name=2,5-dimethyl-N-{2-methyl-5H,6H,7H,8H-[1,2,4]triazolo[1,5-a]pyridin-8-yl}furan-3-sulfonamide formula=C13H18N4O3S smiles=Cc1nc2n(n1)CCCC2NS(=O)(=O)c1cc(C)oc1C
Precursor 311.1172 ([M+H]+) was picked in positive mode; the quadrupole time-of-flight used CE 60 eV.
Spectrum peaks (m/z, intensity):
* mz 68.050 intensity 100 (C4H6N+)
* mz 136.087 intensity 85 (C7H10N3+)
* mz 69.045 intensity 17
* mz 95.050 intensity 15 (C6H7O+)
* mz 111.044 intensity 12
* mz 84.056 intensity 11 (C3H6N3+)
* mz 95.060 intensity 8 (C5H7N2+)
* mz 151.098 intensity 7 (C7H11N4+)
* mz 67.055 intensity 6 (C5H7+)
* mz 65.038 intensity 5 (C5H5+)
* mz 134.070 intensity 5 (C7H8N3+)
* mz 124.086 intensity 5 (C6H10N3+)
* mz 82.065 intensity 4
* mz 97.064 intensity 3 (C6H9O+)
* mz 78.033 intensity 3
* mz 123.067 intensity 3 (C5H7N4+)
* mz 110.059 intensity 2
* mz 137.082 intensity 2 (C6H9N4+)
* mz 108.081 intensity 2
CCS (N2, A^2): 171.2
